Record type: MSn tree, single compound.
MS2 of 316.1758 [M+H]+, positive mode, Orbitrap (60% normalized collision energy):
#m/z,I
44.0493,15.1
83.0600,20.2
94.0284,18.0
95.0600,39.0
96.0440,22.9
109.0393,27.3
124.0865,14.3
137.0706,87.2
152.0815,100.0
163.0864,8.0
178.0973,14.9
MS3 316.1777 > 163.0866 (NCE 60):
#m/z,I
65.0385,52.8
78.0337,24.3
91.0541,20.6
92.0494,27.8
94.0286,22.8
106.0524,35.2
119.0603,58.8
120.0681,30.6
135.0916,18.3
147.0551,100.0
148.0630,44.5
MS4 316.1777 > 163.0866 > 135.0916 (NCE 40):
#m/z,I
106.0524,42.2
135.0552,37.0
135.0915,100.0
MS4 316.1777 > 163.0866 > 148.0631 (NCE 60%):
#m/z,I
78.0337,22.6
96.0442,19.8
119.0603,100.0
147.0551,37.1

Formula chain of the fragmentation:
C16H22N5O2+ -(C7H11N3O)-> C9H11N2O+ -(CO)-> C8H11N2+
C16H22N5O2+ -(C7H11N3O)-> C9H11N2O+ -(CH3)-> C8H8N2O+
1. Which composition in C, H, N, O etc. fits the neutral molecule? C16H21N5O2
2. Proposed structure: CCOc1cccc(N2CCN(c3nccc(OC)n3)CC2)n1
3. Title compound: 2-[4-(6-ethoxypyridin-2-yl)piperazin-1-yl]-4-methoxypyrimidine
